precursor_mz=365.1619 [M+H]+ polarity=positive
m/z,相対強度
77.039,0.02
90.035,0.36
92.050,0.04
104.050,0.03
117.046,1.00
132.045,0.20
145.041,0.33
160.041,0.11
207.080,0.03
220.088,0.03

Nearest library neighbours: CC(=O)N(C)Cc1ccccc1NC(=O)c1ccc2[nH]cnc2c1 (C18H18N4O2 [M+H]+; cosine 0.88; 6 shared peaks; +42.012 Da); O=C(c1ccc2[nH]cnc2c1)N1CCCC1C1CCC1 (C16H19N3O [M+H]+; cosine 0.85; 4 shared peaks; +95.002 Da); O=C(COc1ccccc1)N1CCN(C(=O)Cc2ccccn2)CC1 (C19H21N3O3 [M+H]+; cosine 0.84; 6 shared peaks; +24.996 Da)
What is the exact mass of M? 364.1535
Which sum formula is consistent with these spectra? C20H20N4O3
How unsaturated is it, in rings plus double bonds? 13
Which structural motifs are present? amide; benzene ring; pyridine; morpholine; imidazole
Inferred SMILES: Cc1ccc(NC(=O)c2ncc3ccccn23)cc1C(=O)N1CCOCC1
Record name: N-[4-methyl-3-(morpholine-4-carbonyl)phenyl]imidazo[1,5-a]pyridine-3-carboxamide
MS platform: Bruker timsTOF Pro 2
Energy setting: 60 eV
CCS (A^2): 189.3
